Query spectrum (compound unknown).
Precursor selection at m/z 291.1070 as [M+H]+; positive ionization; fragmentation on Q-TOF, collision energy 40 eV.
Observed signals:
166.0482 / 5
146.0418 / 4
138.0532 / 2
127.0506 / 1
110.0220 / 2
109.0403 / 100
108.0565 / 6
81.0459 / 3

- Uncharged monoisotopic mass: 290.0991
- Which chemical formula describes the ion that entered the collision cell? C11H14F3N4O2+
- Identify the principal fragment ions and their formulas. 166.0482 C6H7F3NO+
- m/z 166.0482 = C6H7F3NO+
- Identify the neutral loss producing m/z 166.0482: C5H7N3O
- What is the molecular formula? C11H13F3N4O2
- Index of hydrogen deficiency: 6
- Groups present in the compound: amide, lactam, imidazole, trifluoromethyl
- Give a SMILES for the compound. N(C(=O)c1cn(C)cn1)C1CCN(CC(F)(F)F)C1=O
